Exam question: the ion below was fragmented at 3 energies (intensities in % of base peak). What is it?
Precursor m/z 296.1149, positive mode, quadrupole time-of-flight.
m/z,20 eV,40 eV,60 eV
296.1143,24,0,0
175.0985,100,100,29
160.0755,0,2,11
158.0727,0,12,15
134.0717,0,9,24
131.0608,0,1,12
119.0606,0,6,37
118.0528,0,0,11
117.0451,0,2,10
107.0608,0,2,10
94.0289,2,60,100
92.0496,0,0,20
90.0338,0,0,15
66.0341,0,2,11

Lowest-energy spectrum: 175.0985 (C9H11N4+) on top. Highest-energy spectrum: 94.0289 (C5H4NO+) on top.
Q: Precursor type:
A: [M+H]+
Q: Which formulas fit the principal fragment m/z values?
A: 175.0985 C9H11N4+, 158.0727 C9H8N3+, 94.0289 C5H4NO+, 92.0496 C6H6N+, 90.0338 C6H4N+, 66.0341 C4H4N+
Q: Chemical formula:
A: C15H13N5O2
Q: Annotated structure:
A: c1(C(=O)Nc2cccc(-c3ncn(C)n3)c2)ncccc1O
